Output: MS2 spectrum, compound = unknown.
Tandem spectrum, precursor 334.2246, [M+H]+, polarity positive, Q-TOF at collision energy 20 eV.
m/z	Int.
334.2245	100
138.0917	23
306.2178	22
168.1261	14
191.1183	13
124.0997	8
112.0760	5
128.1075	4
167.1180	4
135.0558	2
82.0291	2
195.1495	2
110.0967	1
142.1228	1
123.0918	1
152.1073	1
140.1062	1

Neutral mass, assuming [M+H]+: 334.2246 - 1.0073 = 333.2173 Da.
13 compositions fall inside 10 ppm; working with C17H27N5O2 (+2.5 ppm; RDBE 7).
Formulas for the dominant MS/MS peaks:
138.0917 C8H12NO+, loss of C9H16N4O
128.1075 C7H14NO+, loss of C10H14N4O
112.0760 C6H10NO+, loss of C11H18N4O
The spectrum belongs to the C17H27N5O2 compound CC1CN(Cc2cn(Cc3coc(C(C)(C)C)n3)nn2)CC(C)O1.
